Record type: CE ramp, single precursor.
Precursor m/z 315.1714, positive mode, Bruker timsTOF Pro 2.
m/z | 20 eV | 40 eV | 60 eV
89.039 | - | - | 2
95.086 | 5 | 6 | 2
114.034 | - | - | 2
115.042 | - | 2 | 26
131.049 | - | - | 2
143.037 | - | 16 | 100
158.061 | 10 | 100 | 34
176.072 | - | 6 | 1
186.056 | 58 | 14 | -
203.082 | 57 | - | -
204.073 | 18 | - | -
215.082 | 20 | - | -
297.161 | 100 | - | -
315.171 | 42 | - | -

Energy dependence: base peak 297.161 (C18H21N2O2+) at low CE -> 143.037 (C9H5NO+) at high CE.
Adduct	[M+H]+
Formula	C18H22N2O3
Smiles	c1(C(=O)NCC2CCCCC2O)cc2ccccc2c(OC)n1
